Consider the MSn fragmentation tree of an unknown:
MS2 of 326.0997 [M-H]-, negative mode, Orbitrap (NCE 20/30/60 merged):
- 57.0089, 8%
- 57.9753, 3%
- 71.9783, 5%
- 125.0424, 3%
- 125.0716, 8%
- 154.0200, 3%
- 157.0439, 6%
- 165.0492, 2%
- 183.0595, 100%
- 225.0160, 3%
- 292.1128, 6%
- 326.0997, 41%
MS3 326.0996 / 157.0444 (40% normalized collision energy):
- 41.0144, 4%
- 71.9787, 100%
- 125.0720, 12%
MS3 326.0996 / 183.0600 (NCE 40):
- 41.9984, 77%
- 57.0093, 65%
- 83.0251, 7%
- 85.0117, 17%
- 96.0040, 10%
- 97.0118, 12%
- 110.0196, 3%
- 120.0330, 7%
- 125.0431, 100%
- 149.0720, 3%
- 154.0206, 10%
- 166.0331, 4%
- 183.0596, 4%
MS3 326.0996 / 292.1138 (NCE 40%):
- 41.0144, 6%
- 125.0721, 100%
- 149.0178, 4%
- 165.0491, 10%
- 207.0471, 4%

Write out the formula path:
C14H20N3O2S2-, minus C8H11NOS gives C6H9N2OS-
C14H20N3O2S2-, minus C6H9NOS gives C8H11N2OS-
C14H20N3O2S2-, minus H2S gives C14H18N3O2S-
Identify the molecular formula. C14H21N3O2S2. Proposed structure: c1(C(=O)NNC(=S)NCC2CCCO2)csc(C)c1CC.
